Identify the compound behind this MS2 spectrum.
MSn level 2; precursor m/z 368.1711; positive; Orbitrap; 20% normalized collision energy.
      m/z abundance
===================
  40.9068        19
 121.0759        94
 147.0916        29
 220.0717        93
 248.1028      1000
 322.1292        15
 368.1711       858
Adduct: [M+H]+
Formula: C19H21N5O3
Name: ETHYL 6-METHYL-4-[4-(PYRIDIN-2-YL)PIPERAZIN-1-YL]FURO[2,3-D]PYRIMIDINE-5-CARBOXYLATE
Smiles: CCOC(=O)c1c(C)oc2ncnc(N3CCN(c4ccccn4)CC3)c12
